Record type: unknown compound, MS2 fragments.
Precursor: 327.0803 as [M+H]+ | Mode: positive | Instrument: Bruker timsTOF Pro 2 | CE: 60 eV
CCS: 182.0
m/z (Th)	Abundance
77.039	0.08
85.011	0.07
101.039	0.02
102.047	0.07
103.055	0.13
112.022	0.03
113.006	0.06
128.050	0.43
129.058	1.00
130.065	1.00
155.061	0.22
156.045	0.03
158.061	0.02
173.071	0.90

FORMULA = C17H14N2O3S
SMILES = O=C(O)CC(NC(=O)c1ccc2ncccc2c1)c1cccs1
